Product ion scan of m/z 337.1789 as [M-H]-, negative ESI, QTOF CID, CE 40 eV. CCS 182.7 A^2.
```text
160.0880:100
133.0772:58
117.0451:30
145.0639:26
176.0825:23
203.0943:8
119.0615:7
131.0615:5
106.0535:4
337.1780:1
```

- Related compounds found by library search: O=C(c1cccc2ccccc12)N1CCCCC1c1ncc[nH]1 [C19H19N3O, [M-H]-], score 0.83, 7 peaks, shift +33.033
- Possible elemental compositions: C18H22N6O (+2.0 ppm), C10H23F5N6O (+2.4 ppm), C14H27FN2O6 (+2.5 ppm); 36 CHNOPSFCl formulas within 10 ppm
- From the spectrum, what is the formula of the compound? C18H22N6O
- Give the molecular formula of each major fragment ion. 203.0943 C10H11N4O-; 176.0825 C9H10N3O-; 160.0880 C9H10N3-; 133.0772 C8H9N2-; 117.0451 C7H5N2-
- Predicted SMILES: Cc1cc(C(=O)N2CCCCC2c2ncc[nH]2)c2c(C)nn(C)c2n1
- Identify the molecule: 2-(1H-imidazol-2-yl)-1-{1,3,6-trimethyl-1H-pyrazolo[3,4-b]pyridine-4-carbonyl}piperidine
